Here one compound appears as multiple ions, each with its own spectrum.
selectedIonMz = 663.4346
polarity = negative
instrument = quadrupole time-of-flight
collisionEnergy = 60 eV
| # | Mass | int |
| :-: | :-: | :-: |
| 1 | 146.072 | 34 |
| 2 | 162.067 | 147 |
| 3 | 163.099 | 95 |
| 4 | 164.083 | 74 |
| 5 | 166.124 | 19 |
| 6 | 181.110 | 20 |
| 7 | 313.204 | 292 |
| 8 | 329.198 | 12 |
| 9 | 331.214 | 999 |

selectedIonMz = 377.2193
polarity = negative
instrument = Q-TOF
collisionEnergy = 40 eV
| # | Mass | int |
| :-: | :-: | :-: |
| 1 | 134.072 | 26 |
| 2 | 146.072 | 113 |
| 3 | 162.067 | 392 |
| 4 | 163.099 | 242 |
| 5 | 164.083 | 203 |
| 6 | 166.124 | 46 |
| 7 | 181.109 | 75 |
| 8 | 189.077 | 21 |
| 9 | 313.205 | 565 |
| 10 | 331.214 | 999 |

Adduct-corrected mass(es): 332.2209 from 663.4346 as [2M-H]-; 332.2211 from 377.2193 as [M+HCOO]-.
formula	C18H28N4O2
fragments	from the [M+HCOO]- precursor, 331.214 C18H27N4O2-, 313.205 C18H25N4O-, 164.083 C8H10N3O-, 163.099 C8H11N4-, 162.067 C8H8N3O-
smiles	CC1(C)CCC(=CC(=O)NCC2CC(c3nnc[nH]3)CC2O)CC1
